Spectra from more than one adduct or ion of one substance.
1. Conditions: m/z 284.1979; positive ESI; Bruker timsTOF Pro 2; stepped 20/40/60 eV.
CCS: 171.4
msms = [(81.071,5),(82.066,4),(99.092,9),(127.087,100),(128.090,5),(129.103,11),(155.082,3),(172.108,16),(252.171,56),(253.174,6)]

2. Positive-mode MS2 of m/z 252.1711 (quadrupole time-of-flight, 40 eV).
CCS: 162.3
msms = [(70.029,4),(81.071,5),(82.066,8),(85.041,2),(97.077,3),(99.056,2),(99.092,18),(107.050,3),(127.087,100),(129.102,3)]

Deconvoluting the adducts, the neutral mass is 283.1906 from 284.1979 as [M+H]+; 283.1900 from 252.1711 as [M+H-CH3OH]+.
Proposed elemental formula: C14H25N3O3. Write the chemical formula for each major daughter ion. from the [M+H-CH3OH]+ precursor, 127.087 C6H11N2O+; 99.092 C5H11N2+; 82.066 C5H8N+; 81.071 C6H9+; 70.029 C3H4NO+. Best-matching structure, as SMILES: CCN1CCN(C(=O)NC(C)C2(OC)CCC2)CC1=O.
